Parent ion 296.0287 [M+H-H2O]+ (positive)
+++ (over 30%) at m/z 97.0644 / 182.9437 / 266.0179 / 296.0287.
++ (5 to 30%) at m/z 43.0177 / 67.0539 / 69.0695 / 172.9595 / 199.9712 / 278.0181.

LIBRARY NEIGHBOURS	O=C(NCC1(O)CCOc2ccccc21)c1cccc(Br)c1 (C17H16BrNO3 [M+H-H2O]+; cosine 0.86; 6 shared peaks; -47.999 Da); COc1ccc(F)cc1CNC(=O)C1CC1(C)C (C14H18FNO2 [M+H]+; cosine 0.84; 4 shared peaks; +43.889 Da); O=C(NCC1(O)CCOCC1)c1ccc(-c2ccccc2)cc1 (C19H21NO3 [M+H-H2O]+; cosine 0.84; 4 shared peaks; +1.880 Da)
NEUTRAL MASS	313.0314
FORMULA	C13H16BrNO3
FRAGMENTS	278.0181 C13H13BrNO+, 266.0179 C12H13BrNO+, 199.9712 C7H7BrNO+, 182.9437 C7H4BrO+, 97.0644 C6H9O+, 69.0695 C5H9+, 67.0539 C5H7+, 43.0177 C2H3O+
NEUTRAL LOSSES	H2O (water) to 278.0181; CH2O (formaldehyde) to 266.0179
SMILES	O=C(NCC1(O)CCOCC1)c1cccc(Br)c1
INSTRUMENT	Orbitrap ID-X
COLLISION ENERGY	stepped or merged NCE 20/30/60
